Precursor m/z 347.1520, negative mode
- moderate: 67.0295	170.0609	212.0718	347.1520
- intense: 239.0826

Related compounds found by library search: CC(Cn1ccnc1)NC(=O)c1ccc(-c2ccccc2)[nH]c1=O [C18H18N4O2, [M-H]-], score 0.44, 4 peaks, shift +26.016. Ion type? [M-H]-. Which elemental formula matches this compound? C20H20N4O2. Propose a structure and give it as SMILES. O=C(NC1CC(Cn2cccn2)C1)c1ccc(Oc2cccnc2)cc1. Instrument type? Orbitrap ID-X. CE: NCE 30.
